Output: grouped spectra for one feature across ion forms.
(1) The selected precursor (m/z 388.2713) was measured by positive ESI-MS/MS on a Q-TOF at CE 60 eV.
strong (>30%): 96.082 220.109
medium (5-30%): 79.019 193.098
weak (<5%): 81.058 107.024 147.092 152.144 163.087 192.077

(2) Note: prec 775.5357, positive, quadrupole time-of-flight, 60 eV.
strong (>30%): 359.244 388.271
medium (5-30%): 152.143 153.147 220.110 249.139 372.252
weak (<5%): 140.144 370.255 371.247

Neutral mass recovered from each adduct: 387.2640 from 388.2713 as [M+H]+, 387.2642 from 775.5357 as [2M+H]+.
{"formula": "C21H33N5O2", "fragments": "from the [2M+H]+ precursor, 388.271 C21H34N5O2+, 359.244 C20H31N4O2+, 220.110 C11H14N3O2+, 152.143 C10H18N+, 140.144 C9H18N+", "smiles": "CC1(C)CNC1C1CCN(C(=O)c2cc3n(n2)CC2(CCNCC2)OC3)CC1"}
